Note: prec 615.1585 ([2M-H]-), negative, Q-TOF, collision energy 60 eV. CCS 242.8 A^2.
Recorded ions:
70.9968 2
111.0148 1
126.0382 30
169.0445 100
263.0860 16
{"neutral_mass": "308.0831", "formula": "C14H16N2O4S", "smiles": "CCc1nc(C)c(C(=O)NCc2cc(C)c(C(=O)O)o2)s1"}
